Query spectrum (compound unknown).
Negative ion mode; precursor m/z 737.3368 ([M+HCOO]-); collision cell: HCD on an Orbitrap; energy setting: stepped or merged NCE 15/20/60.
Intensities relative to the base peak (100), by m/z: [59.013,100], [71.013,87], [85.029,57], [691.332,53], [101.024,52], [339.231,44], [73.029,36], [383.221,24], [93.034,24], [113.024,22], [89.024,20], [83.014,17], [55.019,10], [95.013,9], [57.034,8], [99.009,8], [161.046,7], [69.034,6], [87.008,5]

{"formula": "C36H52O13", "smiles": "C1(c2ccc(=O)oc2)CCC2(O)C3CCC4=CC(OC5OC(CO)C(OC6OC(C)C(O)C(O)C6O)C(O)C5O)CCC4(C)C3CCC12C"}
